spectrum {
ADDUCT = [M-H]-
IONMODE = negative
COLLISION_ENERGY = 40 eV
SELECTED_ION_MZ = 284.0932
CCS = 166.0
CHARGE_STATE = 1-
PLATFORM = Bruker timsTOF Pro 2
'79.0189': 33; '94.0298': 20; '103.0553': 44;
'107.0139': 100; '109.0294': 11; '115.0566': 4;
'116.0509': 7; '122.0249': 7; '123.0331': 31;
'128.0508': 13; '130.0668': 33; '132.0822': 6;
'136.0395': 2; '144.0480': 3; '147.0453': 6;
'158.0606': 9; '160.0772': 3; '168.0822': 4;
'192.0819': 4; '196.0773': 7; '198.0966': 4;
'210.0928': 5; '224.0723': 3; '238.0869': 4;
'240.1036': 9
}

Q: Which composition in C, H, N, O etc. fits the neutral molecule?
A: C16H15NO4
Q: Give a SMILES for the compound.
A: O=C(O)c1cccc2c1CN(C(=O)Cc1ccoc1)CC2
